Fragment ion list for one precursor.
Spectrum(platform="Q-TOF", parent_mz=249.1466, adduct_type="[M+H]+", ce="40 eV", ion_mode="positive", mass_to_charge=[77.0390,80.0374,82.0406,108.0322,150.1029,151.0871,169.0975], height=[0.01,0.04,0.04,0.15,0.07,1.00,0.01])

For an [M+H]+ ion, the uncharged species has mass 249.1466 - 1.0073 = 248.1393 Da.
Within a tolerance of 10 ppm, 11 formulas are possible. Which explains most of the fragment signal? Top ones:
C8H17FN6O2 -1.5 ppm, 18%
C11H16N6O +3.1 ppm, 100%
C9H21N4O2P -3.6 ppm, 18%
C10H21ClN4O -4.3 ppm, 11%
Preferred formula C11H16N6O -- +3.1 ppm, RDBE 7, strongest fragment support.
Proposed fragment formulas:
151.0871 C8H11N2O+, loss of C3H6N4
150.1029 C8H12N3+, loss of C3H5N3O
82.0406 C3H4N3+, loss of C8H13N3O
80.0374 C4H4N2+, loss of C7H13N4O
The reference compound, CC(C)Cc1cc(C(=O)NCc2nnc[nH]2)[nH]n1, has the formula C11H16N6O.
